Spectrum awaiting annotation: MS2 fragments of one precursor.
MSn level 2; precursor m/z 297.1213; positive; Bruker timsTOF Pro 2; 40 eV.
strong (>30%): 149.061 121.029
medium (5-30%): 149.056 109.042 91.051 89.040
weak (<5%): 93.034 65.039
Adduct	[M+Na]+
Formula	C15H18N2O3
Groups	amide, benzene ring
Smiles	CCOc1ccc(C(=O)N(C)Cc2cc(C)on2)cc1
